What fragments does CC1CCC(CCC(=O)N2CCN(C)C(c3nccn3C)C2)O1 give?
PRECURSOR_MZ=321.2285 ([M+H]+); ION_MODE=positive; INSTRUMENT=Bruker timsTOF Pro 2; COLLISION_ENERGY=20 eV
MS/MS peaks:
83.061 (0.31) | 99.092 (0.04) | 141.092 (0.04) | 181.145 (0.05) | 239.176 (1.00) | 321.229 (0.96)
CCS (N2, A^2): 171.2
